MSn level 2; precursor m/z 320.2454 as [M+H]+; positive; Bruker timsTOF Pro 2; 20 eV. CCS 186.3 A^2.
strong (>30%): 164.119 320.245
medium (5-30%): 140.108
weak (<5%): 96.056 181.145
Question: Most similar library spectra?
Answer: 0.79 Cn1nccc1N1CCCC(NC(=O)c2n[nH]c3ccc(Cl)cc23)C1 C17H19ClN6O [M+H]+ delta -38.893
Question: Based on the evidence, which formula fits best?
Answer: C17H29N5O
Question: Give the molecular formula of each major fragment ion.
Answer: 181.145 C9H17N4+, 164.119 C9H14N3+, 140.108 C8H14NO+
Question: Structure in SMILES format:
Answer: n1(C)nccc1N1CCCC(NC2CCC(NC(C)=O)CC2)C1
